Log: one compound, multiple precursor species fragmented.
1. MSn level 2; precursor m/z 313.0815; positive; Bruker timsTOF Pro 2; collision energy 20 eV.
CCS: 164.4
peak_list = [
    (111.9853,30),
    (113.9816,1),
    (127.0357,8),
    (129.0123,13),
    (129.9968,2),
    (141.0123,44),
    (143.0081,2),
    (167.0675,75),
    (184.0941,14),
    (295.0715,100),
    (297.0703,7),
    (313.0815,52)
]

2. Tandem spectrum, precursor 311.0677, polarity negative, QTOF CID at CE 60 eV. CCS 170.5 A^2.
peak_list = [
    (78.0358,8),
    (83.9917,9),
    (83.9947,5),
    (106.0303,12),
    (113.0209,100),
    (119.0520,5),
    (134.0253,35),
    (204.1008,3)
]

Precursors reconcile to 312.0742 from 313.0815 as [M+H]+; 312.0750 from 311.0677 as [M-H]-.
1. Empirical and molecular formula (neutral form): C14H14F2N2O2S
2. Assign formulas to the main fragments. from the [M-H]- precursor, 113.0209 C6H3F2-; 83.9917 C3H2NS-
3. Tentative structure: c1(F)cc(CC(CO)CNC(=O)c2cscn2)ccc1F
4. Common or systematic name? N-{2-[(3,4-difluorophenyl)methyl]-3-hydroxypropyl}-1,3-thiazole-4-carboxamide
